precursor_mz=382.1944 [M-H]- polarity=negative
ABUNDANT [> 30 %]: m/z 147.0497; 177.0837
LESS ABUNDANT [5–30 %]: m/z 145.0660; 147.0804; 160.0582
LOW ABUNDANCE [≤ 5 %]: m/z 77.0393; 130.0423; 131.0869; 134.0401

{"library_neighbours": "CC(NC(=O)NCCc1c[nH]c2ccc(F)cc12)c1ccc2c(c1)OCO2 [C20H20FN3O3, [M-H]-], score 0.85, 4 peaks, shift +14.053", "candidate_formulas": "C16H32Cl2FN5 (-0.5 ppm), C22H26FN3O2 (+2.0 ppm), C20H31FNO3P (-2.3 ppm), C21H31ClFNO2 (-2.8 ppm), C20H25F4N3 (+8.4 ppm); 54 CHNOPSFCl formulas within 10 ppm", "formula": "C22H26FN3O2", "fragments": "177.0837 C10H10FN2-, 160.0582 C10H7FN-, 147.0804 C10H11O-, 147.0497 C9H6FN-, 145.0660 C10H9O-, 134.0401 C8H5FN-, 77.0393 C6H5-", "smiles": "CC(CO)(CNC(=O)NCCc1c[nH]c2ccc(F)cc12)Cc1ccccc1", "instrument": "Bruker timsTOF Pro 2", "collision_energy": "60 eV", "ccs": "189.1"}
